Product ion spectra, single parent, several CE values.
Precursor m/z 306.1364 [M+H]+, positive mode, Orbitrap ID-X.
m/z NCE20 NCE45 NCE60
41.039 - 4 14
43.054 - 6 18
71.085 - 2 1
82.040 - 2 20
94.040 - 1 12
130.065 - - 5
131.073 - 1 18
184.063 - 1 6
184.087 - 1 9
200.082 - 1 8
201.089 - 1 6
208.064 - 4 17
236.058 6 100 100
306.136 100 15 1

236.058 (C11H11ClN3O+) becomes the base peak at high energy, while 306.136 (C16H21ClN3O+) holds that role at low energy.
Give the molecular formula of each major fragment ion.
236.058 C11H11ClN3O+; 208.064 C10H11ClN3+; 94.040 C4H4N3+; 82.040 C3H4N3+; 43.054 C3H7+; 41.039 C3H5+
Write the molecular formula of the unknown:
C16H20ClN3O
SMILES:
Cc1c(Cl)cccc1-n1ccnc(NCCC(C)C)c1=O
